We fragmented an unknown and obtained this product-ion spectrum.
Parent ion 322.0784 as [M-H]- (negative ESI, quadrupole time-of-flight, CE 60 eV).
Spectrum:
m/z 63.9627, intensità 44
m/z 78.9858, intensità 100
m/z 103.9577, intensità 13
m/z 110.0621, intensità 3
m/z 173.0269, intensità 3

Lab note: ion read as [M-H]-, so M = 322.0784 + 1.0073 = 323.0857 Da.
Tolerance 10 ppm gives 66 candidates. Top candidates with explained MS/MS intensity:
C12H21NO5S2 -1.4 ppm, 100%
C9H19F2NO7S +2.0 ppm, 100%
C10H15F2N5O3S -2.1 ppm, 98%
C12H18FNO6S +5.5 ppm, 100%
C7H16F3N5O4S -5.7 ppm, 100%
Fragment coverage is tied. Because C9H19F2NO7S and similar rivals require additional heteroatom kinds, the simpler C12H21NO5S2 is chosen (-1.4 ppm; RDBE 3).
Sub-formulas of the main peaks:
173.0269 C7H9O3S-, loss of C5H11NO2S
103.9577 C2O3S-, loss of C10H20NO2S
78.9858 CH3O2S-, loss of C11H17NO3S
63.9627 O2S-, loss of C12H20NO3S
Bond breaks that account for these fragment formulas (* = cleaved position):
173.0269 *C(=O)CS(=O)(=O)C1CCCC1
103.9577 *C(=O)CS(*)(=O)=O
78.9858 *S(C)(=O)=O
Taken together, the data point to 2-(cyclopentanesulfonyl)-1-(3-methanesulfonylpyrrolidin-1-yl)ethan-1-one (C12H21NO5S2; CS(=O)(=O)C1CCN(C(=O)CS(=O)(=O)C2CCCC2)C1).
